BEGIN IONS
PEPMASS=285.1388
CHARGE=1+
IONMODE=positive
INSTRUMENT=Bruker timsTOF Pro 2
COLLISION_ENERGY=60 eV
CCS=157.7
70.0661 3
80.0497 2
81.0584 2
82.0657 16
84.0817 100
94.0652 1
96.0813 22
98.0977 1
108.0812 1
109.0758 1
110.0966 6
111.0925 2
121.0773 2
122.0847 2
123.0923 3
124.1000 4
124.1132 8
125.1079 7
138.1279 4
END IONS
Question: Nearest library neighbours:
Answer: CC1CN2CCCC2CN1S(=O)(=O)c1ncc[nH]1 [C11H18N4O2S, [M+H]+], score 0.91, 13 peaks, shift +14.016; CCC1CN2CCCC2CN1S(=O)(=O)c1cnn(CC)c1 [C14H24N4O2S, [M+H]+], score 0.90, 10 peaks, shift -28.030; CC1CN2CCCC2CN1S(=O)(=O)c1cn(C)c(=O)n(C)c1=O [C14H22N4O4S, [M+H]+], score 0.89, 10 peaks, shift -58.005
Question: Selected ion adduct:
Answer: [M+H]+
Question: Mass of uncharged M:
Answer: 284.1307
Question: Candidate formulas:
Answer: C12H26ClO3P (+2.5 ppm), C12H20N4O2S (+2.9 ppm), C17H17FN2O (-3.4 ppm), C8H20N4O7 (-5.9 ppm); 26 CHNOPSFCl formulas within 10 ppm
Question: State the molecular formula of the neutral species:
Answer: C12H20N4O2S
Question: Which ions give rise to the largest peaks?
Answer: 138.1279 C9H16N+, 125.1079 C7H13N2+, 124.1132 C8H14N+, 124.1000 C7H12N2+, 110.0966 C7H12N+, 96.0813 C6H10N+, 84.0817 C5H10N+, 82.0657 C5H8N+
Question: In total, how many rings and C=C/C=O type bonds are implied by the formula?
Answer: 5
Question: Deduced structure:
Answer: n1cc[nH]c1S(=O)(=O)N1CC2CCCN2CC1CC
